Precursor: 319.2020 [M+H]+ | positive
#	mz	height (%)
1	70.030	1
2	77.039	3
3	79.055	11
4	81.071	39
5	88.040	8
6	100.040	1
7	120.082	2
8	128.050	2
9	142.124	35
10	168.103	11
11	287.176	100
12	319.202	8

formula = C18H26N2O3
neutral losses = CH4O (methanol) to 287.176
diagnostic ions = 77.039 = phenyl
groups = methoxy; urea; benzene ring
smiles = COC(CNC(=O)N1CCOCC2(CCC2)C1)c1ccccc1
instrument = Bruker timsTOF Pro 2
collision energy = 20/40/60 eV combined
ccs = 175.8
